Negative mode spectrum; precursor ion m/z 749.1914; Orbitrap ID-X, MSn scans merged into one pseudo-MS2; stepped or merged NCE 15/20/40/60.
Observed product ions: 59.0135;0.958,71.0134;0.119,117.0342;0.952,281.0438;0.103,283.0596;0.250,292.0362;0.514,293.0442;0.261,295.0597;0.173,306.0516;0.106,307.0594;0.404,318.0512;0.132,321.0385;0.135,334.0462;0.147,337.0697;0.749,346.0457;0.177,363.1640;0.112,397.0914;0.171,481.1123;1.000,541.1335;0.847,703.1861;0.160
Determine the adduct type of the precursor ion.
[M+HCOO]-
Q: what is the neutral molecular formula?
C33H36O17
Formula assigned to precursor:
C34H37O19-
Output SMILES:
COc1c(C2OCC(OC(C)=O)C(OC(C)=O)C2OC(C)=O)c(O)cc2oc(-c3ccc(OC4OC(CO)C(O)C(O)C4O)cc3)cc(=O)c12
